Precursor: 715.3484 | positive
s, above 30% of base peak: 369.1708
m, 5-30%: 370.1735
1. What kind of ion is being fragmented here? [2M+Na]+
2. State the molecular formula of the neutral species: C18H23FN4O2
3. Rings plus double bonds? 9
4. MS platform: Bruker timsTOF Pro 2
5. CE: 60 eV
6. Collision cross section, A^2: 275.1
